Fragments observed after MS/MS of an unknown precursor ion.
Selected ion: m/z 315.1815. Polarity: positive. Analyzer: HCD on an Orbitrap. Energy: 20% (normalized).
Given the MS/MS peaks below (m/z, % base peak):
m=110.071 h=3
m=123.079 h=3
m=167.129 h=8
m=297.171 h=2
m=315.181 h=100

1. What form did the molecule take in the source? [M+H]+
2. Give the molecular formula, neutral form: C17H22N4O2
3. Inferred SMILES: Cc1ccc(OCC(=O)N2CCN(c3nccn3C)CC2)cc1
